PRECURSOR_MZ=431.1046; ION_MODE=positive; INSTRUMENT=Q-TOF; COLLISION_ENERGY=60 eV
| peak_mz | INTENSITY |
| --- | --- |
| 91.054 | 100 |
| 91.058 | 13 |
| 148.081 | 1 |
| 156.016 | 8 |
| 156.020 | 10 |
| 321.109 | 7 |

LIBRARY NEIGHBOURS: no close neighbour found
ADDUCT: [M+Na]+
FORMULA: C19H24N2O4S2
FRAGMENTS: 91.054 C7H7+
GROUPS: sulfonamide, benzene ring
SMILES: Cc1ccc(S(=O)(=O)N2CCCN(S(=O)(=O)c3ccc(C)cc3)CC2)cc1
